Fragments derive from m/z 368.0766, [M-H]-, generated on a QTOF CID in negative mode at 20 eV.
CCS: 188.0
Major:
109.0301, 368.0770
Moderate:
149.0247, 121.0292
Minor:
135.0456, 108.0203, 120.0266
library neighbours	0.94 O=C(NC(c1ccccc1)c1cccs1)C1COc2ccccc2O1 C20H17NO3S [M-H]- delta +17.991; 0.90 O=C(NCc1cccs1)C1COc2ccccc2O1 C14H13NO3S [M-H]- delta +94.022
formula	C20H16FNO3S
rdbe	13
groups	amide; benzene ring; thiophene; aryl fluoride
smiles	O=C(NC(c1ccc(F)cc1)c1cccs1)C1COc2ccccc2O1
